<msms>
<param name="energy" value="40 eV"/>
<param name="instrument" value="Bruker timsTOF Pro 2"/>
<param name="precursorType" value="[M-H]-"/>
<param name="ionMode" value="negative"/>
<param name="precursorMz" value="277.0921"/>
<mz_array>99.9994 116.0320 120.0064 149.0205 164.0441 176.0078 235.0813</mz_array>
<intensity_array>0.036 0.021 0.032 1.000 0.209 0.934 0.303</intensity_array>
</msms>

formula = C10H13F3N4O2
fragments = 235.0813 C8H10F3N4O-, 176.0078 C5HF3N3O-, 164.0441 C5H5F3N3-, 120.0064 C4HF3N-
rdbe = 5
smiles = C(C)(NC(C)=O)C(=O)Nc1cc(C(F)(F)F)n(C)n1
